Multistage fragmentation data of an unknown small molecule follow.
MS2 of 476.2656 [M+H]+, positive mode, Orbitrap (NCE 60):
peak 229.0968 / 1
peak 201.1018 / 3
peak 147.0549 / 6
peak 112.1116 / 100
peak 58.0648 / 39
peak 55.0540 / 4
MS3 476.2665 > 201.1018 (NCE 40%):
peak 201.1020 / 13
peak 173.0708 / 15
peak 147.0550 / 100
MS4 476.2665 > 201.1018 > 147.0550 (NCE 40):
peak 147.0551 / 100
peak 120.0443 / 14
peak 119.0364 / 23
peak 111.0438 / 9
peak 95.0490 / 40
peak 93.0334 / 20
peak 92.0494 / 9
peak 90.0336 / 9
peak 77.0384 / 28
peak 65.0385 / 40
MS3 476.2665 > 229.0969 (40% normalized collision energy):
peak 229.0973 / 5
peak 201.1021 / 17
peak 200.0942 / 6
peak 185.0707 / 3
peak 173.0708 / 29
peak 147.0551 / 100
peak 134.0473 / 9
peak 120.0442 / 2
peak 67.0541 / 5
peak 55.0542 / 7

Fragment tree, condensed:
C27H34N5O3+ -(C15H21N3O2)-> C12H13N2O+ -(C4H6)-> C8H7N2O+
C27H34N5O3+ -(C14H21N3O)-> C13H13N2O2+
FORMULA	C27H33N5O3
SMILES	O=C(CN1CCCCCC1)Nc1cccc(NC(=O)C2CCN(c3nc4ccccc4o3)CC2)c1
